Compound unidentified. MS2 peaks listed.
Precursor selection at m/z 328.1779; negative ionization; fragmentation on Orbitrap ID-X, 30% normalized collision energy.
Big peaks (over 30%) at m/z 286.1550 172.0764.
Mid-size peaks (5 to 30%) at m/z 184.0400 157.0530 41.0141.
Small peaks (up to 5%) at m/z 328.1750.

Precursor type [M-H]-; M(neutral) = 328.1779 + 1.0073 = 329.1852 Da.
Within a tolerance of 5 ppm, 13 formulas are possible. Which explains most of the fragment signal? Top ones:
C17H23N5O2 0.0 ppm, 100%
C9H27N7O4S +2.0 ppm, 100%
C12H24ClN9 +2.6 ppm, 68%
C12H23F4N5O +4.0 ppm, 68%
Tied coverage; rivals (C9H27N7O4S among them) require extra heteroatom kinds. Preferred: C17H23N5O2, 0.0 ppm, RDBE 9.
So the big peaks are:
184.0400 C11H6NO2-, loss of C6H16N4
172.0764 C11H10NO-, loss of C6H12N4O
41.0141 CHN2-, loss of C16H21N3O2
Interpreted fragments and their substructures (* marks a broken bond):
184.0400 *Oc1cc(NC(*)=O)cc2ccccc12
172.0764 *Nc1cc(OC)c2ccccc2c1
Compound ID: H-Arg-4MbetaNA; molecular formula C17H23N5O2; SMILES COc1cc(NC(=O)C(N)CCCN=C(N)N)cc2ccccc12
